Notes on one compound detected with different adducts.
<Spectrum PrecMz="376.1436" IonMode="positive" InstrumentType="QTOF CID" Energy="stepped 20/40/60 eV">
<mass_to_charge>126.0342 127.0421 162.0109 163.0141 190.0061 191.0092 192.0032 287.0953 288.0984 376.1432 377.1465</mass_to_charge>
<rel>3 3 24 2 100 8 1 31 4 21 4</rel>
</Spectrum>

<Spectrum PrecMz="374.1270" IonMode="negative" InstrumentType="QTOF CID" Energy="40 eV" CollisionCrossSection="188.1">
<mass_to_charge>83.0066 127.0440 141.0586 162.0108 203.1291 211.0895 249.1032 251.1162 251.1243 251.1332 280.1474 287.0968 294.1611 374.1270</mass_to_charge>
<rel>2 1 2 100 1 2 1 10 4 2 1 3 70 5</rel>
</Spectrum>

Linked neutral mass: 375.1363 from 376.1436 as [M+H]+; 375.1343 from 374.1270 as [M-H]-
1. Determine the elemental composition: C19H22ClN3O3
2. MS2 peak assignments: from the [M-H]- precursor, 294.1611 C18H20N3O-, 162.0108 C9H5ClN-
3. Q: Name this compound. 2-{[1-(5-chloroquinoline-8-carbonyl)azepan-4-yl](methyl)amino}acetic acid
4. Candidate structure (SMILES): N1(C(=O)c2ccc(Cl)c3cccnc23)CCCC(N(C)CC(=O)O)CC1
